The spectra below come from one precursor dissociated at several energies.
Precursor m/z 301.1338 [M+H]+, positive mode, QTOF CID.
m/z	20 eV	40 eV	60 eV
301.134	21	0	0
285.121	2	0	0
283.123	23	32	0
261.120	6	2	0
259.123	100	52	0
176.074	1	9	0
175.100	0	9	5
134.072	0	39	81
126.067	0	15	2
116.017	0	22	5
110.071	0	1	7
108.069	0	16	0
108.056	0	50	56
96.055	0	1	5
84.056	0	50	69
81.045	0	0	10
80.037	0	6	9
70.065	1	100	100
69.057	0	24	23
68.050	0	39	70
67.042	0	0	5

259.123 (C10H19N4O2S+) is most intense at low collision energy but is overtaken by 70.065 (C4H8N+) at high collision energy.
{"fragments": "283.123 C12H19N4O2S+; 259.123 C10H19N4O2S+; 134.072 C7H8N3+; 126.067 C5H8N3O+; 116.017 C4H6NOS+; 108.069 C6H8N2+; 108.056 C5H6N3+; 84.056 C3H6N3+", "formula": "C12H20N4O3S", "name": "N-{1-[1-(propane-1-sulfonyl)pyrrolidin-3-yl]-1H-pyrazol-3-yl}acetamide", "smiles": "CCCS(=O)(=O)N1CCC(n2ccc(NC(C)=O)n2)C1"}
